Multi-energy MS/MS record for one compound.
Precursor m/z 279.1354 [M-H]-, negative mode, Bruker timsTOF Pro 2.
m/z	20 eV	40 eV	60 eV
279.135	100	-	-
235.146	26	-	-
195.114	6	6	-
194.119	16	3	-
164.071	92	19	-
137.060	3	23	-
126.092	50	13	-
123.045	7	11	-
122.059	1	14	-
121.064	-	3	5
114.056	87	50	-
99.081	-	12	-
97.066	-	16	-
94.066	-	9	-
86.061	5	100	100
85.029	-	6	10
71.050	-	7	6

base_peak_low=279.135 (C14H19N2O4-); base_peak_high=86.061 (C4H8NO-)
What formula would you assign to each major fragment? 235.146 C13H19N2O2-, 164.071 C9H10NO2-, 137.060 C8H9O2-, 126.092 C7H12NO-, 122.059 C7H8NO-, 114.056 C5H8NO2-, 97.066 C6H9O-, 86.061 C4H8NO-
From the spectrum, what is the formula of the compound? C14H20N2O4
Suggested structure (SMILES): n1oc(C)c(CC(C)C(=O)N(CC(=O)O)C2CC2)c1C
